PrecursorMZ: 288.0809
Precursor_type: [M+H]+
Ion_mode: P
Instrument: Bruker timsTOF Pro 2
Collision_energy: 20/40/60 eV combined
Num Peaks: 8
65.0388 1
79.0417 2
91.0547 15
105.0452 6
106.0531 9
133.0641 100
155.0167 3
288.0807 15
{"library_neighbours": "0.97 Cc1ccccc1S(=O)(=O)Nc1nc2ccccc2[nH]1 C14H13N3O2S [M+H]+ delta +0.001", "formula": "C14H13N3O2S", "fragments": "91.0547 C7H7+", "rdbe": "10", "smiles": "Cc1ccc(S(=O)(=O)Nc2nc3ccccc3[nH]2)cc1"}
